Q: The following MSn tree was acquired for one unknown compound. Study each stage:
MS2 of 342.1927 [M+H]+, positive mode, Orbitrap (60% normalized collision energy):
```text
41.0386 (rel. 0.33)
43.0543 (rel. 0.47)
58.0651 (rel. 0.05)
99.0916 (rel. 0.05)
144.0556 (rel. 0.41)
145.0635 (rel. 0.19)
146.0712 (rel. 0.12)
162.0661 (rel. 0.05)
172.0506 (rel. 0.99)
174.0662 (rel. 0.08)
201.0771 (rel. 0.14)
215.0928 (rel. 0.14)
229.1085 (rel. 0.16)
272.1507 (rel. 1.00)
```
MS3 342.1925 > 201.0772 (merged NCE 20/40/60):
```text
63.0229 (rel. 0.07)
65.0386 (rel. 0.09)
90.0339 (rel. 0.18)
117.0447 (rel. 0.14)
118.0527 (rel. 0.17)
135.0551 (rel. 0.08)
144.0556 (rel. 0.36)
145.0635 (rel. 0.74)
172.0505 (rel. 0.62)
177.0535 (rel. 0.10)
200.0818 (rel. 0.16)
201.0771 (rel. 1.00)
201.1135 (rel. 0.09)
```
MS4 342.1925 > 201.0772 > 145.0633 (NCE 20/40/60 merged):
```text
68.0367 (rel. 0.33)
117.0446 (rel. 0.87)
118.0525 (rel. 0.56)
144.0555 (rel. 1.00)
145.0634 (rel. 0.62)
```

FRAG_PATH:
C18H24N5O2+ -(C8H15NO)-> C10H9N4O+ -(C2H2NO)-> C8H7N3+
{"formula": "C18H23N5O2", "smiles": "CC(C)C(=O)N1CCCN(C(=O)c2ccnc(-n3ccnc3)c2)CC1"}
